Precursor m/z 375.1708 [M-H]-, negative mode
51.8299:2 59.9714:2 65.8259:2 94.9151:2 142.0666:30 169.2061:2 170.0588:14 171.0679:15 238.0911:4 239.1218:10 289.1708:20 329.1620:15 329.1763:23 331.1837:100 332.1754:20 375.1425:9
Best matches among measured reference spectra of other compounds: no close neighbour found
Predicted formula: C23H24N2O3
Name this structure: 1-[2-(7-methyl-1H-indol-3-yl)acetyl]-4-phenylpiperidine-4-carboxylic acid
Enter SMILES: Cc1cccc2c(CC(=O)N3CCC(C(=O)O)(c4ccccc4)CC3)c[nH]c12
MS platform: Bruker timsTOF Pro 2
Energy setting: 40 eV
CCS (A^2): 199.3
